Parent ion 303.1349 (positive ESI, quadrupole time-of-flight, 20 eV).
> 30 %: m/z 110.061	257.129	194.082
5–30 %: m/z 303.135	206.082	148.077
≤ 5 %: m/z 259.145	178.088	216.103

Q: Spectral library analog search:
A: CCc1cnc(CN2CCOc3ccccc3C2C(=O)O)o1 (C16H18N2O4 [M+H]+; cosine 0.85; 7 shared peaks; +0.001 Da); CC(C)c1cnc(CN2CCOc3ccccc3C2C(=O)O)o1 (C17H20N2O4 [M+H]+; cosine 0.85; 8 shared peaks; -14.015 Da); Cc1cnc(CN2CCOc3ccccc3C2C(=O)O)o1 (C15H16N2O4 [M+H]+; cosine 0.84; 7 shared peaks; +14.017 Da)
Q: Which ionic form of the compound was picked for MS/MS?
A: [M+H]+
Q: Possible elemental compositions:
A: C16H18N2O4 (+3.2 ppm), C14H23FN2S2 (-3.5 ppm), C16H18F4O (-5.8 ppm), C11H19ClN6O2 (+6.0 ppm), C7H17F3N8S (+9.0 ppm); 40 CHNOPSFCl formulas within 10 ppm
Q: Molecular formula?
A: C16H18N2O4
Q: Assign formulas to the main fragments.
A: 257.129 C15H17N2O2+, 206.082 C11H12NO3+, 194.082 C10H12NO3+, 148.077 C9H10NO+, 110.061 C6H8NO+
Q: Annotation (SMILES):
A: Cc1nc(CN2CCOc3ccccc3C2C(=O)O)oc1C
